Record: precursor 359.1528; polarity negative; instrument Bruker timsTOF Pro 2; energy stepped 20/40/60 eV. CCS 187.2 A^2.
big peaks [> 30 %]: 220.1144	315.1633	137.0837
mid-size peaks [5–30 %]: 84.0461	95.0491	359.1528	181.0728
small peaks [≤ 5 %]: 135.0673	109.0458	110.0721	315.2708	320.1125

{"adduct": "[M-H]-", "formula": "C18H21FN4O3", "smiles": "Cc1nnc2n1CC(C(=O)O)N(C(=O)CC(C)Cc1cccc(F)c1)C2"}
